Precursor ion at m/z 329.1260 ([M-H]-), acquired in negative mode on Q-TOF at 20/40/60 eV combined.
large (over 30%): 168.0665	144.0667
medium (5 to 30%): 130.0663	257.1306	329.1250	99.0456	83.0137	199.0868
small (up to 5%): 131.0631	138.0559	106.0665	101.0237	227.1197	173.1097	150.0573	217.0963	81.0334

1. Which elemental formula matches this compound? C16H18N4O4
2. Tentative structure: Cc1cccc(-n2cc(C(=O)N3CCOCC3CC(=O)O)nn2)c1
